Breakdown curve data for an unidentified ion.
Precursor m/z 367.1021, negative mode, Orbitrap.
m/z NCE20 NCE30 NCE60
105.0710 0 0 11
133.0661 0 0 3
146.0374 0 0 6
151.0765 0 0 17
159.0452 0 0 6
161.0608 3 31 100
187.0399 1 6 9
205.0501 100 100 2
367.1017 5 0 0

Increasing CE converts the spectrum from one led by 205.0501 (C11H9O4-) to one led by 161.0608 (C10H9O2-).
Precursor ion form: [M-H]-. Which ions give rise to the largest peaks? 205.0501 C11H9O4-; 161.0608 C10H9O2-; 105.0710 C8H9-. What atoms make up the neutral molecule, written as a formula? C17H20O9. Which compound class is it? Organic oxygen compounds > Organooxygen compounds > Carbohydrates and carbohydrate conjugates. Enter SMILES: O=C(O)CCc1cc2ccoc2cc1OC1OC(CO)C(O)C(O)C1O. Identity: Cnidioside A. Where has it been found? Ruta graveolens.
